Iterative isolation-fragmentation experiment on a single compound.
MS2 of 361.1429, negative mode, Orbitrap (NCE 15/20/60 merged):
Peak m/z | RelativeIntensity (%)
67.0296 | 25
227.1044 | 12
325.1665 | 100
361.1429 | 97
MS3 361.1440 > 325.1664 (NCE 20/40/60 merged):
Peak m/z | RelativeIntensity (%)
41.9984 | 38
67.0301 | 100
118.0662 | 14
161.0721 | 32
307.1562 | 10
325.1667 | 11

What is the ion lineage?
C18H22ClN4O2- -(ClH)-> C18H21N4O2-
Adduct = [M+Cl]-
Formula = C18H22N4O2
Smiles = O=C(NC1CC(Cn2cccn2)CC1O)c1ccnc2c1CCC2
